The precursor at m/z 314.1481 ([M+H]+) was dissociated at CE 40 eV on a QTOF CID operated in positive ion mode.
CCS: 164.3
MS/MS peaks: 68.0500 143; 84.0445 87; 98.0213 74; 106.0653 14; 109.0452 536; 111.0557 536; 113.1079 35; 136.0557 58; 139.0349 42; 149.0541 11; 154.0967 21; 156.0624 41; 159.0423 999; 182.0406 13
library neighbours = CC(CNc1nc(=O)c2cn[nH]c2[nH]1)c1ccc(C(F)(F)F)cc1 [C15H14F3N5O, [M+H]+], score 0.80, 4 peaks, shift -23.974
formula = C15H18F3N3O
fragments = 159.0423 C8H6F3+, 111.0557 C5H7N2O+, 98.0213 C2H3F3N+, 84.0445 C4H6NO+, 68.0500 C4H6N+
groups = nitrile; urea; benzene ring; trifluoromethyl
name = 3-(2-cyano-2-methylethyl)-3-ethyl-1-(2,2,2-trifluoro-1-phenylethyl)urea
smiles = CCN(CC(C)C#N)C(=O)NC(c1ccccc1)C(F)(F)F
